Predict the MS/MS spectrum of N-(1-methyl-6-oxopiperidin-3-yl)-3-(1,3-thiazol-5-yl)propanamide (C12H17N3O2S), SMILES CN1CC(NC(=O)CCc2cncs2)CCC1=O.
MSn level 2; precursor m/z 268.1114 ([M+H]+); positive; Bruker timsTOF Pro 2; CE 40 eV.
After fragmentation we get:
**ABUNDANT [>30%]** 140.017 [C6H6NOS+], 112.076 [C6H10NO+], 98.060 [C5H8NO+], 98.006 [C4H4NS+]
**LESS ABUNDANT [5-30%]** 152.071 [C8H10NO2+], 139.034 [C6H7N2S+], 129.101 [C6H13N2O+], 112.022 [C5H6NS+], 84.081 [C5H10N+], 71.049 [C4H7O+], 70.065 [C4H8N+]
**LOW ABUNDANCE [<5%]** 85.011
